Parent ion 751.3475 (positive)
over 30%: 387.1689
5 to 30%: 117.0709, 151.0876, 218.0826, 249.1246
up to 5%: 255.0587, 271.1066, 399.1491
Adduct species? [2M+Na]+
Formula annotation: C22H24N2O3
Tentative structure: c12ccccc1CCC2N(C)C(=O)c1cccc(NC(=O)C2CCCO2)c1
Instrument: Bruker timsTOF Pro 2
CE: 60 eV
CCS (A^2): 282.6
